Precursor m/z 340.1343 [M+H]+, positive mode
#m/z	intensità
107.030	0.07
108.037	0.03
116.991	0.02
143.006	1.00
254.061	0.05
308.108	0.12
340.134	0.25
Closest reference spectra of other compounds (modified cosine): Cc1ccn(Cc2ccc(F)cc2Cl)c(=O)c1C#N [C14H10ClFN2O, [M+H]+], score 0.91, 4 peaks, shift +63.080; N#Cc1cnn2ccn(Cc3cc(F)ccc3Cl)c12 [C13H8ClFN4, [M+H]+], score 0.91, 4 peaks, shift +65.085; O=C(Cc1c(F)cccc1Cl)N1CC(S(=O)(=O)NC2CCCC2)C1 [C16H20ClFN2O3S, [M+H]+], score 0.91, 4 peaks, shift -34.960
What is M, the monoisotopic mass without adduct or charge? 339.1262
Q: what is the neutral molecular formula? C15H19ClFN5O
Losses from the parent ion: CH4O (methanol) to 308.108
How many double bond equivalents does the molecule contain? 8
Any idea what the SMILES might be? COCC1CCCN(c2nnnn2Cc2ccc(F)c(Cl)c2)C1
Instrument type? Bruker timsTOF Pro 2
Energy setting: stepped 20/40/60 eV
CCS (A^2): 174.3
